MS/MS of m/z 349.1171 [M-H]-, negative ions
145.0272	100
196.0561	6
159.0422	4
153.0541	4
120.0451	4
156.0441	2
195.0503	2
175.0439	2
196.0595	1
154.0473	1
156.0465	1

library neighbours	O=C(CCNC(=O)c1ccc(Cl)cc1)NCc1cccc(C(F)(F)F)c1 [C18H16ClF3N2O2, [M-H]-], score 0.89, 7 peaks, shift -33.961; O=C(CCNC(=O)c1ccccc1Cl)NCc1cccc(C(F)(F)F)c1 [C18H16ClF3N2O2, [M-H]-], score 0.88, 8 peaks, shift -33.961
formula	C18H17F3N2O2
smiles	O=C(CCNC(=O)c1ccccc1)NCc1cccc(C(F)(F)F)c1
instrument	Bruker timsTOF Pro 2
collision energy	60 eV
ccs	180.3
